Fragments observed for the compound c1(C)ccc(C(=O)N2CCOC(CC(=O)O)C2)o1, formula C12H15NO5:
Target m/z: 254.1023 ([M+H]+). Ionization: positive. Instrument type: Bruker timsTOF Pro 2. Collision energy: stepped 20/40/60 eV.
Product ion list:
strong (>30%): 109.0288 [C6H5O2+]
medium (5-30%): 194.0815 [C10H12NO3+] 236.0916 [C12H14NO4+] 254.1028 [C12H16NO5+]
weak (<5%): 110.0605 [C6H8NO+] 128.0709 [C6H10NO2+]
Collision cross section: 151.8
